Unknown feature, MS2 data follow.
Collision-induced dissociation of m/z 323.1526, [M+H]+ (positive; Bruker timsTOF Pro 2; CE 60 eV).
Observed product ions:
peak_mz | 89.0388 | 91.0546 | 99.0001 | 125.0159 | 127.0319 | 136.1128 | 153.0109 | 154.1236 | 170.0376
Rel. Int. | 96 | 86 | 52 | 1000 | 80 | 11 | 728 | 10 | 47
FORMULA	C17H23ClN2O2
SMILES	Cc1cc(Cl)ccc1C(=O)NC1CCCC1N1CCC(O)C1
